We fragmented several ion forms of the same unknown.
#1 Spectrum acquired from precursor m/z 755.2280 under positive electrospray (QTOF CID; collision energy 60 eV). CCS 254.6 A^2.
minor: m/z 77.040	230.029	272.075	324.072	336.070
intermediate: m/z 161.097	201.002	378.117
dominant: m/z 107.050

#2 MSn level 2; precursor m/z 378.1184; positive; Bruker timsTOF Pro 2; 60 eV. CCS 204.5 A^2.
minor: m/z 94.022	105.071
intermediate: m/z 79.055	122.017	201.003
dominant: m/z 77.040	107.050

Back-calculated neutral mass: 377.1104 from 755.2280 as [2M+H]+, 377.1111 from 378.1184 as [M+H]+.
Q: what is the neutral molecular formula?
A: C19H20FNO4S
Q: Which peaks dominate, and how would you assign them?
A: from the [M+H]+ precursor, 201.003 C8H6FO3S+; 122.017 C7H3FO+; 94.022 C6H3F+
Q: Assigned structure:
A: CS(=O)(=O)c1ccc(F)c(C(=O)N(Cc2cccc(O)c2)CC2CC2)c1
Q: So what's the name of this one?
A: N-(cyclopropylmethyl)-2-fluoro-N-[(3-hydroxyphenyl)methyl]-5-methanesulfonylbenzamide
